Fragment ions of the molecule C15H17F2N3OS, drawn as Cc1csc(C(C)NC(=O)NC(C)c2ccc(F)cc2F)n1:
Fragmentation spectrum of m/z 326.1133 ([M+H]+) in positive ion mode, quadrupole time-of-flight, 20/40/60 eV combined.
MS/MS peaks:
73.012 5
100.022 2
101.039 4
121.046 4
126.038 100
141.052 9 C8H7F2+
143.064 19
169.044 12 C7H9N2OS+
Ion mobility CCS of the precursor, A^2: 171.9
